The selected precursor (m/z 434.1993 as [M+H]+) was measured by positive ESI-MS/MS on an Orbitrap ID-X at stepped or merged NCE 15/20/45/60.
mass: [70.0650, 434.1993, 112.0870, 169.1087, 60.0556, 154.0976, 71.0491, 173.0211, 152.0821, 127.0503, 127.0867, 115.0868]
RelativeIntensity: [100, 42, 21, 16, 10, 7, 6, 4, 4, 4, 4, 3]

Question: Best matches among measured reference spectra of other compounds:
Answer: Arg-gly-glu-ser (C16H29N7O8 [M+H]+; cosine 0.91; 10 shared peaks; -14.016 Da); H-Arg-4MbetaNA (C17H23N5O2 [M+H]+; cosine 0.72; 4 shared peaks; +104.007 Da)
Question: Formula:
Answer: C15H27N7O8
Question: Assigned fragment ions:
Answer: 169.1087 C7H13N4O+; 154.0976 C7H12N3O+; 152.0821 C7H10N3O+; 127.0503 C5H7N2O2+; 112.0870 C5H10N3+; 71.0491 C4H7O+; 70.0650 C4H8N+; 60.0556 CH6N3+
Question: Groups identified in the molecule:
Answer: carboxylic acid, amide, alcohol, primary amine, guanidine
Question: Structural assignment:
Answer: NC(CCCN=C(N)N)C(=O)NCC(=O)NC(CC(=O)O)C(=O)NC(CO)C(=O)O
Question: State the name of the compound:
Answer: Arg-gly-asp-ser
